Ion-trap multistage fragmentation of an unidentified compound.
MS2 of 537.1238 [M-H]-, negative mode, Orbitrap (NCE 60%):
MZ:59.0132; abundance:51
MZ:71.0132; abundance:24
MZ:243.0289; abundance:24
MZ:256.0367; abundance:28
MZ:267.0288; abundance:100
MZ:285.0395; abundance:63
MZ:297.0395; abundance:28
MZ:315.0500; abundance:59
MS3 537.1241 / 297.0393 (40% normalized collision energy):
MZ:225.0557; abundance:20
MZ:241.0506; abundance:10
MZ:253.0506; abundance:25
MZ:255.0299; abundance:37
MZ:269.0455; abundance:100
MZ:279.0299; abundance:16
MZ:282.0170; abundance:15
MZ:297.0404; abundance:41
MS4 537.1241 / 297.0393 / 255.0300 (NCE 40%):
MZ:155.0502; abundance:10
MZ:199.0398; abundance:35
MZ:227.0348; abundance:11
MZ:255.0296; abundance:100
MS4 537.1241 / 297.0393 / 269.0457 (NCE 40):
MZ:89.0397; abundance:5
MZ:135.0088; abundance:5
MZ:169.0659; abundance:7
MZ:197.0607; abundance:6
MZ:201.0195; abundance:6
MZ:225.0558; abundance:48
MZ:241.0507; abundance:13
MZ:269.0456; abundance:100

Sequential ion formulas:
C24H25O14-, minus C8H16O8 gives C16H9O6-, minus C2H2O gives C14H7O5-
C24H25O14-, minus C8H16O8 gives C16H9O6-, minus CO gives C15H9O5-
1. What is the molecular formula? C24H26O14
2. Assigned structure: c1(O)c(C2OC(CO)C(O)C(O)C2OC2OCC(O)(CO)C2O)c(O)cc2oc3ccc(O)cc3c(=O)c12
3. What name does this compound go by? Sibiricaxanthone B
4. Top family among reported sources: Polygalaceae
